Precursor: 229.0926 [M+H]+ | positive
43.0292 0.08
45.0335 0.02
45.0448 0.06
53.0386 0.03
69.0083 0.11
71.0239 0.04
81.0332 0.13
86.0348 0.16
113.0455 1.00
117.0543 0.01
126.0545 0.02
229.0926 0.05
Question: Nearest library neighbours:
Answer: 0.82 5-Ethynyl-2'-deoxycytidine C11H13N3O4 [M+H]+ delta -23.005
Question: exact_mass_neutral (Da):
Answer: 228.0859
Question: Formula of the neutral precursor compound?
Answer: C8H12N4O4
Question: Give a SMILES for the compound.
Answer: Nc1ncn(C2CC(O)C(CO)O2)c(=O)n1
Question: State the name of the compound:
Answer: Decitabine
Question: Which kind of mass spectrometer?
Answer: Orbitrap ID-X
Question: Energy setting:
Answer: stepped or merged NCE 20/30/60
